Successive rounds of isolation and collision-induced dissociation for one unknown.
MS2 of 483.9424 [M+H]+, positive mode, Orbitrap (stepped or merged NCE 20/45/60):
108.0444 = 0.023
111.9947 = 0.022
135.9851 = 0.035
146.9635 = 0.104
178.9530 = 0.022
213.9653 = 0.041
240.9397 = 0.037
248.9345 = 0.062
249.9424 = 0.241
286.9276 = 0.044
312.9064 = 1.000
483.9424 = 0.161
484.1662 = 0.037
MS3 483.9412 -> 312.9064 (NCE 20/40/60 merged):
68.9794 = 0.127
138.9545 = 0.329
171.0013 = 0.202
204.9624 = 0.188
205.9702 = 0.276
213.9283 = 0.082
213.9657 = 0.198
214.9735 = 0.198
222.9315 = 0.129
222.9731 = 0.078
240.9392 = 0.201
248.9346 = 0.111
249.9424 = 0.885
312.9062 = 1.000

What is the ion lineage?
C18H12Cl2N3O3S3+ -(C7H9NO2S)-> C11H3Cl2N2OS2+
Question: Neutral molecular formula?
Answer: C18H11Cl2N3O3S3
Question: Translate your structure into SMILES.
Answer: CS(=O)(=O)c1ccc(NC(=O)c2cc(C#N)c(Sc3c(Cl)cncc3Cl)s2)cc1
